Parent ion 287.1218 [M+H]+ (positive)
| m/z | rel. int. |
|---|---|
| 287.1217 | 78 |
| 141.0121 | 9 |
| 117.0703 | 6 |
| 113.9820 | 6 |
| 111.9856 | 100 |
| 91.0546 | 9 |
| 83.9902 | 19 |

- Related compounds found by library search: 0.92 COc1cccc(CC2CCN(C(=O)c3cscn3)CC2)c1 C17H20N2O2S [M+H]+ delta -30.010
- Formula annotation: C16H18N2OS
- Peak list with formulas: 141.0121 C5H5N2OS+, 117.0703 C9H9+, 111.9856 C4H2NOS+, 91.0546 C7H7+, 83.9902 C3H2NS+
- Structure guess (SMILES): CC1CN(C(=O)c2cscn2)CCC1c1ccccc1
- What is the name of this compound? 3-methyl-4-phenyl-1-(1,3-thiazole-4-carbonyl)piperidine
- Instrument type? Bruker timsTOF Pro 2
- Collision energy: stepped 20/40/60 eV
- CCS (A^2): 163.9
